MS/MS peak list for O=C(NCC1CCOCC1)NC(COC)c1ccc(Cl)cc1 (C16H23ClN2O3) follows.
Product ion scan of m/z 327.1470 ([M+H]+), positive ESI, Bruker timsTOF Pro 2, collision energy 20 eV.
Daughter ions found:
DOMINANT (>30%): 169.042 [C9H10ClO+]
INTERMEDIATE (5-30%): 99.081 [C6H11O+], 116.108 [C6H14NO+], 142.087 [C7H12NO2+], 186.069 [C9H13ClNO+]
MINOR (<5%): 159.113 [C7H15N2O2+], 295.121 [C15H20ClN2O2+], 327.148 [C16H24ClN2O3+]
Ion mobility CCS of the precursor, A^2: 181.7
